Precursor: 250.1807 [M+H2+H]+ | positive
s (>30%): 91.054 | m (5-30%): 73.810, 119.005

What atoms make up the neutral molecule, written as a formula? C15H21NO2. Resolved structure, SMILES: O=C(O)CCCN1CCCC1Cc1ccccc1. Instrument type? Bruker timsTOF Pro 2. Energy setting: 40 eV. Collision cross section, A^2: 153.0.
